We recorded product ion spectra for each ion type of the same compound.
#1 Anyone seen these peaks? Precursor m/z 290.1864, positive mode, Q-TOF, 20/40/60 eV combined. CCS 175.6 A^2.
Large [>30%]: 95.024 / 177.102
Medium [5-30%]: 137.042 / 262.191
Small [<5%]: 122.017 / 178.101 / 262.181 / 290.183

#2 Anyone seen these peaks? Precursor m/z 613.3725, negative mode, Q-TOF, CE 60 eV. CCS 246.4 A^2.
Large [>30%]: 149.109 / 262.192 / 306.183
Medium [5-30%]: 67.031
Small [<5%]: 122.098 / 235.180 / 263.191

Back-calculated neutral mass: 307.1897 from 290.1864 as [M+H-H2O]+, 307.1899 from 613.3725 as [2M-H]-.
1. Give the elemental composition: C16H25N3O3
2. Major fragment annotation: from the [M+H-H2O]+ precursor, 262.191 C15H24N3O+; 177.102 C10H13N2O+; 95.024 C4H3N2O+
3. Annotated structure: CC(C)(C)C(NC(=O)c1cnn(C2CCCCC2)c1)C(=O)O
